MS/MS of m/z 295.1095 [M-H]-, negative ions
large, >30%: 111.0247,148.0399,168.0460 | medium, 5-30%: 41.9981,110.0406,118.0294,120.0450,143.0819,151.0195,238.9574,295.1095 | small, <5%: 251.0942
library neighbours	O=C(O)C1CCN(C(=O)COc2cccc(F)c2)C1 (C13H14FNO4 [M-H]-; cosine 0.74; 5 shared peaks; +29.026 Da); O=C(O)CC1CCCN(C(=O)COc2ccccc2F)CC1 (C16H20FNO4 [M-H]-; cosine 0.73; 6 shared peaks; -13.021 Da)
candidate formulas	C12H19F3N2OS (-0.8 ppm), C14H17FN2O4 (-1.5 ppm), C17H16N2O3 (+2.3 ppm), C15H21O4P (-3.3 ppm); 16 CHNOPSFCl formulas within 5 ppm
formula	C14H17FN2O4
fragments	148.0399 C8H6NO2-; 143.0819 C6H11N2O2-; 120.0450 C7H6NO-; 118.0294 C7H4NO-; 111.0247 C6H4FO-; 41.9981 CNO-
diagnostic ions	41.9981 = cyanate
groups	amide; alcohol; benzene ring; piperidine; aryl fluoride
smiles	C(Oc1ccccc1F)C(=O)N1CCC(O)(C(N)=O)CC1
instrument	Orbitrap ID-X
collision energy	NCE 30
